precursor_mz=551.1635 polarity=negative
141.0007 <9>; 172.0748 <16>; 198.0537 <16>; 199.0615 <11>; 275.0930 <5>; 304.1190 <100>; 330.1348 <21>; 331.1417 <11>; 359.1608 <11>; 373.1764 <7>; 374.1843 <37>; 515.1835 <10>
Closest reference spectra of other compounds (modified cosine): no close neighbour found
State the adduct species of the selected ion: [M+Cl]-
Anyone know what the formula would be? C27H28N6O3S
Report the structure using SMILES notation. CN1CCN(c2ccc(C(=O)Nc3cc(-c4cccc(NS(=O)(=O)c5ccccc5)c4)[nH]n3)cc2)CC1
Compound: bpr1j-097
Instrument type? Orbitrap ID-X
Which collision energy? NCE 60
